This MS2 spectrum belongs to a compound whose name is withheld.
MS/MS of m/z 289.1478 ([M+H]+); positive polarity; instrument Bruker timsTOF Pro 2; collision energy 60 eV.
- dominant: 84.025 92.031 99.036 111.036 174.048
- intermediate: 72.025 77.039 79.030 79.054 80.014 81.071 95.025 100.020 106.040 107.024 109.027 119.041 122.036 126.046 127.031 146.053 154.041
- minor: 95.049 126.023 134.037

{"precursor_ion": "C12H19F2N4O2+", "fragments": "174.048 C6H6F2N3O+; 154.041 C6H5FN3O+; 146.053 C5H6F2N3+; 126.046 C5H5FN3+; 107.024 C5H3N2O+; 106.040 C5H4N3+; 81.071 C6H9+; 79.054 C6H7+", "formula": "C12H18F2N4O2", "smiles": "CC(C)(O)C1CN(C(=O)Nc2cnn(CC(F)F)c2)C1"}
